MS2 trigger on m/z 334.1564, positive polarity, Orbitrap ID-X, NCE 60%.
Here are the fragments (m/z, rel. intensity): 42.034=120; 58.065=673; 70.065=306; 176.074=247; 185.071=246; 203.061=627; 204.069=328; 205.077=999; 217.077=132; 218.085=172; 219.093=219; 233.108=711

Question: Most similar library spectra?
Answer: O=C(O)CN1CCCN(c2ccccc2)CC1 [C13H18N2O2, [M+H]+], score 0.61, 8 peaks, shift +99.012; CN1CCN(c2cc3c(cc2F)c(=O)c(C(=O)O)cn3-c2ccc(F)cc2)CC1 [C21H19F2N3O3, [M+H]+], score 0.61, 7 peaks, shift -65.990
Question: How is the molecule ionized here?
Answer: [M+H]+
Question: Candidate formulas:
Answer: C17H20FN3O3 (+0.8 ppm), C18H24NO3P (-0.8 ppm), C11H26Cl2FN5O (-2.2 ppm), C14H27ClF3NS (-4.1 ppm), C12H20F5N3O2 (+4.7 ppm); 24 CHNOPSFCl formulas within 5 ppm
Question: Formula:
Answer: C17H20FN3O3
Question: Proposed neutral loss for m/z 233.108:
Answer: C4H7NO2
Question: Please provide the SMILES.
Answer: CCn1cc(C(=O)O)c(=O)c2cc(F)c(N3CCN(C)CC3)cc21
Question: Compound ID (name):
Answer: Pefloxacin
